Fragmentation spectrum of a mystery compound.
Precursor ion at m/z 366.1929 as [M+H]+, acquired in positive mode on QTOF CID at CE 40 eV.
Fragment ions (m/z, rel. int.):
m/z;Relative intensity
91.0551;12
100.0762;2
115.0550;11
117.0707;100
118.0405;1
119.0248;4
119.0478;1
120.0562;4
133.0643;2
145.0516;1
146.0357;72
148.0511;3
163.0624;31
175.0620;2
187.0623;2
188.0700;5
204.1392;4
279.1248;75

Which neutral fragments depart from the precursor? C4H9NO (morpholine) to 279.1248
Identify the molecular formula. C20H23N5O2
SMILES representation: O=C(NC(Cc1ccccc1)CN1CCOCC1)c1ccc2nncn2c1
